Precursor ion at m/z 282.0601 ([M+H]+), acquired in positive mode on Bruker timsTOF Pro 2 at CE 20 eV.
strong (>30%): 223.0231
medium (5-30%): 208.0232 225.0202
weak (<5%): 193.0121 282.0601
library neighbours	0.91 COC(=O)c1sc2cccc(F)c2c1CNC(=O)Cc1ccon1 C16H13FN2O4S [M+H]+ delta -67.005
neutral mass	281.0522
candidate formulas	C13H12FNO3S (+2.2 ppm), C7H15Cl2F2N3O2 (+6.7 ppm), C11H12ClN5S (+9.4 ppm); 37 CHNOPSFCl formulas within 10 ppm
formula	C13H12FNO3S
precursor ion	C13H13FNO3S+
smiles	COC(=O)c1sc2cccc(F)c2c1CNC(C)=O
name	methyl 3-(acetamidomethyl)-4-fluoro-1-benzothiophene-2-carboxylate
